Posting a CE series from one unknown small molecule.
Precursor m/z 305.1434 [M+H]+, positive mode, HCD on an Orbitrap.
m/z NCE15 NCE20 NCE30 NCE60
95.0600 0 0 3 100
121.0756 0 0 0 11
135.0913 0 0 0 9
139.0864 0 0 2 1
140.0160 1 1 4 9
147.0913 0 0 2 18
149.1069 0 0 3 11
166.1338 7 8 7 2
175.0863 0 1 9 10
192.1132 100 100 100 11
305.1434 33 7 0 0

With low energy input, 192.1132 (C10H14N3O+) is the prominent product ion; with high energy input, 95.0600 (C5H7N2+) is.
Question: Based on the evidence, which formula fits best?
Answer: C15H20N4OS
Question: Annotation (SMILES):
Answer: c1(C)cscc1NC(=O)N1CCCC(c2ccn(C)n2)C1
